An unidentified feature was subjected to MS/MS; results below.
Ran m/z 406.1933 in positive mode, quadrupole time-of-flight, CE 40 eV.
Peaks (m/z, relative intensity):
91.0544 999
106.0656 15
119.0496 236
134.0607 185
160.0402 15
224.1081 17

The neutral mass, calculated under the [M+H]+ assumption, is 406.1933 - 1.0073 = 405.1860 Da.
Formula: C24H24FN3O2, +1.9 ppm, RDBE 14 (one of 104 candidates at 10 ppm).
Which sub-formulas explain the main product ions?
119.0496 C8H7O+, loss of C16H18FN3O
91.0544 C7H7+, loss of C17H18FN3O2; benzyl/tropylium
Record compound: 3-{[benzyl({[2-(4-fluorophenyl)ethyl]carbamoyl})amino]methyl}benzamide [C24H24FN3O2] C(=O)(NCCc1ccc(F)cc1)N(Cc1ccccc1)Cc1cccc(C(N)=O)c1
